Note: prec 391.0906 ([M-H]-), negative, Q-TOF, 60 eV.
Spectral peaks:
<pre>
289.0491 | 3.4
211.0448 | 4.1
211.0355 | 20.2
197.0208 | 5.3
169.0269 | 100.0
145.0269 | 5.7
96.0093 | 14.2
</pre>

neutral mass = 392.0984
formula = C19H15F3N2O4
groups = amide, imide, benzene ring, furan, trifluoromethyl
smiles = O=C1CC(N(C(=O)c2ccc(-c3cccc(C(F)(F)F)c3)o2)C2CC2)C(=O)N1
